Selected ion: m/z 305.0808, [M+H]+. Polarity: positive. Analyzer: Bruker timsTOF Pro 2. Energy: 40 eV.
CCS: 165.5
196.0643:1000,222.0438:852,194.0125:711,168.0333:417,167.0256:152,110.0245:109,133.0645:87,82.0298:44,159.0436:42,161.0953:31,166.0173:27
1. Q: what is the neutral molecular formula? C14H13ClN4O2
2. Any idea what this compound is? N-(5-chloro-1-ethyl-1H-1,3-benzodiazol-2-yl)-2-(1,2-oxazol-3-yl)acetamide
3. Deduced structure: CCn1c(NC(=O)Cc2ccon2)nc2cc(Cl)ccc21
